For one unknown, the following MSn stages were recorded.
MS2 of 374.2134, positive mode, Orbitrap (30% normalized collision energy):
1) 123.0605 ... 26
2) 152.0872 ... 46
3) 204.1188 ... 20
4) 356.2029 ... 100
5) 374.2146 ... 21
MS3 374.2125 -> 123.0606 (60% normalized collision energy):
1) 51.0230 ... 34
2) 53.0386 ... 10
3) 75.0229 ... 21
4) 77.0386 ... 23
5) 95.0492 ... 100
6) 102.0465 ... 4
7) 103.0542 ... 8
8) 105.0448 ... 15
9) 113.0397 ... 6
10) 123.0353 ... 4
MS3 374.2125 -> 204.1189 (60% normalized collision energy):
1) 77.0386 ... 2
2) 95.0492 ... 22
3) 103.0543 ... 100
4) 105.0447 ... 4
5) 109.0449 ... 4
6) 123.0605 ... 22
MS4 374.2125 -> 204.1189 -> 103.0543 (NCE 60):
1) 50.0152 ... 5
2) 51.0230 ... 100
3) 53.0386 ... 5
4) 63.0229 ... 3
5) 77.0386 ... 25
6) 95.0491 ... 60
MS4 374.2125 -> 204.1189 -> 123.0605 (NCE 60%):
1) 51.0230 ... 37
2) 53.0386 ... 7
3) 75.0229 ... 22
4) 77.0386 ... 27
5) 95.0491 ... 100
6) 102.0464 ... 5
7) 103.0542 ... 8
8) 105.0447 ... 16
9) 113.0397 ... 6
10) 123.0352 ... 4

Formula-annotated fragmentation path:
C22H29FNO3+ -(C14H21NO3)-> C8H8F+
C22H29FNO3+ -(C9H14O3)-> C13H15FN+ -(C5H8FN)-> C8H7+
C22H29FNO3+ -(C9H14O3)-> C13H15FN+ -(C5H7N)-> C8H8F+
adduct: [M+H]+
formula: C22H28FNO3
class: Benzenoids > Benzene and substituted derivatives > Methoxybenzenes
smiles: COc1cccc(C(O)C2CCN(CCc3ccc(F)cc3)CC2)c1OC
name: Volinanserin
